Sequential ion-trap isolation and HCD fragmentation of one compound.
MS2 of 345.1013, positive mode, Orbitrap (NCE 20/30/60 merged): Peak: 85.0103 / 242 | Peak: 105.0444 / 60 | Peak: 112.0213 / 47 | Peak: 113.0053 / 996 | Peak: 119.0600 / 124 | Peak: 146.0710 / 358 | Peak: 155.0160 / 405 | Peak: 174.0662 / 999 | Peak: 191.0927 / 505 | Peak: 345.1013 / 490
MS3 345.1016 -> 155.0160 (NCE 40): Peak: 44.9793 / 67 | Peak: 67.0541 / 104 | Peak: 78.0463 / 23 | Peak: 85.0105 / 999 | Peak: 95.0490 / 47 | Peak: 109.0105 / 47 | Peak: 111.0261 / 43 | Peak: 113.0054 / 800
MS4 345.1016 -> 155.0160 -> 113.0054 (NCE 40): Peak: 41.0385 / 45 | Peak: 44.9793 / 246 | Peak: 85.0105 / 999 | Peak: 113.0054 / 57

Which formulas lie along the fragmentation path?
C16H17N4O3S+ -(C9H10N4O)-> C7H7O2S+ -(C2H2O)-> C5H5OS+
{"adduct": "[M+H]+", "formula": "C16H16N4O3S", "smiles": "Cc1cc2ncc(C(=O)NC(CC(=O)O)c3cccs3)c(C)n2n1"}
